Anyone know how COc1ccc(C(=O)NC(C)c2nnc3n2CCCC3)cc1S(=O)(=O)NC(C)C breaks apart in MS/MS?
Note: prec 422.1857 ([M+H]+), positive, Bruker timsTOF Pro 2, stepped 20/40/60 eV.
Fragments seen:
77.039 3 C6H5+
105.034 2 C7H5O+
107.050 2 C7H7O+
108.056 8 C5H6N3+
124.088 23 C6H10N3+
135.045 3 C8H7O2+
139.039 3
150.103 62 C8H12N3+
151.039 7
181.991 5 C7H4NO3S+
199.006 10 C8H7O4S+
214.017 19 C8H8NO4S+
224.038 6 C10H10NO3S+
256.064 58 C11H14NO4S+
258.062 4
422.187 100 C19H28N5O4S+
CCS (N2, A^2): 201.8
